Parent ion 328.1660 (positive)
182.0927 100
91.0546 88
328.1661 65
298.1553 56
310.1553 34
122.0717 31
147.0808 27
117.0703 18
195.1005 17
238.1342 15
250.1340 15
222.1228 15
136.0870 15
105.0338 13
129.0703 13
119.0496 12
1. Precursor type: [M+H]+
2. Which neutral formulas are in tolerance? C11H27ClN5O2P (-1.1 ppm), C18H21N3O3 (+1.3 ppm), C13H19F2N7O (-9.8 ppm); 36 CHNOPSFCl formulas within 10 ppm
3. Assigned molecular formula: C18H21N3O3
4. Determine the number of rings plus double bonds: 10
5. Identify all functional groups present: ester; methoxy; benzene ring
6. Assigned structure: O1CCC(c2ccccc2)C1c1nnc2n1CCC(C(=O)OC)C2
7. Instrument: Bruker timsTOF Pro 2
8. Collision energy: 40 eV
9. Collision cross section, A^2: 171.7
